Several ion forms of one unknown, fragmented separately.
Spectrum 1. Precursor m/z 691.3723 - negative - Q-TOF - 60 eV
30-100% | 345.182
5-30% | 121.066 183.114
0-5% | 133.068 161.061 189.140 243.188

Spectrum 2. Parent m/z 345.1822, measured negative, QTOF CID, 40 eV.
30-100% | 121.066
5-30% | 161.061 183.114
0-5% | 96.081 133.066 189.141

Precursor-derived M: 346.1898 from 691.3723 as [2M-H]-, 346.1895 from 345.1822 as [M-H]-.
FORMULA	C19H26N2O4
FRAGMENTS	from the [M-H]- precursor, 189.141 C12H17N2-; 183.114 C9H15N2O2-; 161.061 C10H9O2-; 121.066 C8H9O-
SMILES	OC(=O)C(C1CC1)N1CCN(C(=O)COc2cc(C)cc(C)c2)CC1
NAME	2-cyclopropyl-2-{4-[2-(3,5-dimethylphenoxy)acetyl]piperazin-1-yl}acetic acid
